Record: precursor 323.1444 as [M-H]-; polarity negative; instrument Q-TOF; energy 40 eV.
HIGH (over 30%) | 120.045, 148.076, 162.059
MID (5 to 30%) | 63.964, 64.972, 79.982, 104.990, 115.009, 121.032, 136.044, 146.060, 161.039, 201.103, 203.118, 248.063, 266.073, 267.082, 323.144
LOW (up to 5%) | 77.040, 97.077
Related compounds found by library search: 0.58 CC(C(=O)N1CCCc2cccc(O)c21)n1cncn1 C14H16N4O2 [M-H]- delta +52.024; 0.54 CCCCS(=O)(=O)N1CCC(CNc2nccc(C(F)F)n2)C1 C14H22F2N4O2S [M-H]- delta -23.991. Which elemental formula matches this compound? C16H24N2O3S. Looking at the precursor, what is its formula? C16H23N2O3S-. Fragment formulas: 267.082 C12H15N2O3S-, 162.059 C6H12NO2S-, 148.076 C9H10NO-, 136.044 C4H10NO2S-, 120.045 C7H6NO-. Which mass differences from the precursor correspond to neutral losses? C4H8 (butene) to 267.082. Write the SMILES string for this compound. CCCCS(=O)(=O)NC1CCN(C(=O)c2ccccc2)CC1.
